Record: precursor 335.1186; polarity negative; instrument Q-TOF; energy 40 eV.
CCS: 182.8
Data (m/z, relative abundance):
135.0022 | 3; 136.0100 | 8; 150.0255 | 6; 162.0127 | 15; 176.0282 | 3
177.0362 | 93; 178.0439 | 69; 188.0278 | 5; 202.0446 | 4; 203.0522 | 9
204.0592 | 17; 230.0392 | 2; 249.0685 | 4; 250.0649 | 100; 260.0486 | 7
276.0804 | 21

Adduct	[M-H]-
Formula	C15H20N4O3S
Smiles	CCOC(=O)c1sc2nc(C)nc(NC(C)CC(N)=O)c2c1C
